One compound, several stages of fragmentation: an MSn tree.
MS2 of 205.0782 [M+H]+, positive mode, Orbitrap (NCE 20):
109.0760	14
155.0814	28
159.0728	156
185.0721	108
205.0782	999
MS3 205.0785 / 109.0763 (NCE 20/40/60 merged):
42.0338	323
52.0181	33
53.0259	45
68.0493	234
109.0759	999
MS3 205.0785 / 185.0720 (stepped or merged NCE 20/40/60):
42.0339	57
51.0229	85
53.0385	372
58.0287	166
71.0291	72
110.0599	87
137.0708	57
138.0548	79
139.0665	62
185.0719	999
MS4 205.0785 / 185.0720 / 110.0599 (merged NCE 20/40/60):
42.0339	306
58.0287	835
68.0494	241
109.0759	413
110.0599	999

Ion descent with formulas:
C8H11F2N2O2+, minus C2H2F2O2 gives C6H9N2+
C8H11F2N2O2+, minus FH gives C8H10FN2O2+
1. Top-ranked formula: C8H10F2N2O2
2. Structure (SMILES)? Cc1nn(C(F)F)c(C)c1CC(=O)O
